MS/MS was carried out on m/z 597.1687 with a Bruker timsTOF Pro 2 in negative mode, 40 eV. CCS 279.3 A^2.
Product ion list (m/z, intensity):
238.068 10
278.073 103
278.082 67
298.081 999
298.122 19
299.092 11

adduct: [2M-H]-
neutral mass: 299.0882
formula: C13H12F3N3O2
fragments: 298.081 C13H11F3N3O2-
smiles: Cc1cc(C(=O)Nc2ccc(O)c(C(F)(F)F)c2)n(C)n1
